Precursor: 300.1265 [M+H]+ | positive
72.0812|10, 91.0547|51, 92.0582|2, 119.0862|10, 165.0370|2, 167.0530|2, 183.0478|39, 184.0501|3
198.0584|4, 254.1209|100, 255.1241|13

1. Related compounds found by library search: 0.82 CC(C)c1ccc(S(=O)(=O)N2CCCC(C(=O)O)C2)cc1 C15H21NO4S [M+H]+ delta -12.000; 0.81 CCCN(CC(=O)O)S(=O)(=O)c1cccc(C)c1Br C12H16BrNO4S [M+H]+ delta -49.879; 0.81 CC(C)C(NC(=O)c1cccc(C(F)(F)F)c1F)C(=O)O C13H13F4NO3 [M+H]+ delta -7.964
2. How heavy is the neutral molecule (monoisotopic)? 299.1191
3. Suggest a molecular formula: C14H21NO4S
4. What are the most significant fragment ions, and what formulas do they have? 254.1209 C13H20NO2S+; 183.0478 C9H11O2S+; 119.0862 C9H11+; 91.0547 C7H7+; 72.0812 C4H10N+
5. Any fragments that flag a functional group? 91.0547 = benzyl/tropylium; 72.0812 = valine immonium
6. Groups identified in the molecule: carboxylic acid, sulfonamide, benzene ring
7. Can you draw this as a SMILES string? CCCc1ccccc1S(=O)(=O)NC(C(=O)O)C(C)C
8. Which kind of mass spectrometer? Bruker timsTOF Pro 2
9. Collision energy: 20 eV
10. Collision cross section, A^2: 175.6
